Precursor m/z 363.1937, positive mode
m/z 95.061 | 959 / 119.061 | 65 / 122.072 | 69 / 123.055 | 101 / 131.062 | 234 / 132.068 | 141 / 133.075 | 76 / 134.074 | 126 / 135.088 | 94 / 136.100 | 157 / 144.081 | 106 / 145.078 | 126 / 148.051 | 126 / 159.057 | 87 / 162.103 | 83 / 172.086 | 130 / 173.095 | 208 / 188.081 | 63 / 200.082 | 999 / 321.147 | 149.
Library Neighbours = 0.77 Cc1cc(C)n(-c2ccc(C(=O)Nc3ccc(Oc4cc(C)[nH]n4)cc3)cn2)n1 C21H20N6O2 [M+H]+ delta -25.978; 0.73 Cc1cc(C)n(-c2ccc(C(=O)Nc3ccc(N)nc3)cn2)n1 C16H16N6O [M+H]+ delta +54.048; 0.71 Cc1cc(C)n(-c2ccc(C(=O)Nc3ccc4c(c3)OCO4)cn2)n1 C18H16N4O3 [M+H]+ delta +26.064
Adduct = [M+H]+
Formula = C20H22N6O
Fragments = 200.082 C11H10N3O+; 131.062 C8H7N2+; 95.061 C5H7N2+
Smiles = Cc1cc(C)n(-c2ccc(C(=O)Nc3ccc(N4CCCC4)nc3)cn2)n1
Instrument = Bruker timsTOF Pro 2
Collision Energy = 60 eV
Ccs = 203.0
